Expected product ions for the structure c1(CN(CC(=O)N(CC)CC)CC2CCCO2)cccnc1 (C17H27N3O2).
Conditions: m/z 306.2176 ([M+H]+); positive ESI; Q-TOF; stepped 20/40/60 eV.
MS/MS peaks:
over 30%: 205.134 [C12H17N2O+],92.050 [C6H6N+]
5 to 30%: 306.218 [C17H28N3O2+],161.108 [C10H13N2+]
up to 5%: 121.077 [C7H9N2+],94.066 [C6H8N+]
Ion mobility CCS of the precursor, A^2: 173.9
